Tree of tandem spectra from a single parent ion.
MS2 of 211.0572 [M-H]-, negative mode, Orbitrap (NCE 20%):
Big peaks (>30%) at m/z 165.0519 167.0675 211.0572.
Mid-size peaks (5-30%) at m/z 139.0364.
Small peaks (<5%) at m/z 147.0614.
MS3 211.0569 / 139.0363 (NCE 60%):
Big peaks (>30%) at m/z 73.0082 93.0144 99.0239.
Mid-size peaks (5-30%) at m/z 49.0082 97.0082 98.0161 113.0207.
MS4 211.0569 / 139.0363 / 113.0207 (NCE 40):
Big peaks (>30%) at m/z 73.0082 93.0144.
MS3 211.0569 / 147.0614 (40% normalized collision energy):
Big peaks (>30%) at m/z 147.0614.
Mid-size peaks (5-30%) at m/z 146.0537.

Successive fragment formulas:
C11H9F2O2-, minus C3H4O2 gives C8H5F2-, minus C2H2 gives C6H3F2-
C11H9F2O2-, minus CHFO2 gives C10H8F-
Give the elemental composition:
C11H10F2O2
Structure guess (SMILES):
c1(F)ccc(C2(C)CC2C(=O)O)cc1F
Identified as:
2-(3,4-difluorophenyl)-2-methylcyclopropane-1-carboxylic acid
